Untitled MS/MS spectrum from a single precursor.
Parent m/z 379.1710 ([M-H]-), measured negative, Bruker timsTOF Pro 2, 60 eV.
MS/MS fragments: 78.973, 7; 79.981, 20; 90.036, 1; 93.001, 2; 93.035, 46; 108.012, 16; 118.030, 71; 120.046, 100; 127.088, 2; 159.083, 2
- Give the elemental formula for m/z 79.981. H2NO2S-
- Based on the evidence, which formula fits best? C19H28N2O4S
- Groups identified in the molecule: amide; sulfonamide; benzene ring; piperidine
- SMILES: N(C(=O)C1CCN(S(=O)(=O)CC)CC1)C1CC(C)(C)Oc2ccccc21
